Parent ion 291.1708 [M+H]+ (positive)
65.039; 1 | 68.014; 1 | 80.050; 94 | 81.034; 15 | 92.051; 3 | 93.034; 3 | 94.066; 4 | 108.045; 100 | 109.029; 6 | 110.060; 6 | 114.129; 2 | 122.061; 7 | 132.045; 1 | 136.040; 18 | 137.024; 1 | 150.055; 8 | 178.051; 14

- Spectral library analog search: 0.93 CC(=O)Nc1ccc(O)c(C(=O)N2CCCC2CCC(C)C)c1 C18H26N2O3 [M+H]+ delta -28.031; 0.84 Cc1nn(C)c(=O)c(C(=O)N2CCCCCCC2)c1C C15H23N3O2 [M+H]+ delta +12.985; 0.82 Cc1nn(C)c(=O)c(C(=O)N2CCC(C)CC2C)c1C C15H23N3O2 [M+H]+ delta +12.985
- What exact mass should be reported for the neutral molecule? 290.1630
- Formula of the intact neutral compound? C16H22N2O3
- Which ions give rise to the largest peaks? 178.051 C9H8NO3+, 136.040 C7H6NO2+, 108.045 C6H6NO+, 81.034 C5H5O+, 80.050 C5H6N+
- SMILES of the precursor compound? CC(=O)Nc1ccc(O)c(C(=O)N2CCCCCCC2)c1
- Instrument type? Bruker timsTOF Pro 2
- Collision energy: 60 eV
- Collision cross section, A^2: 168.2
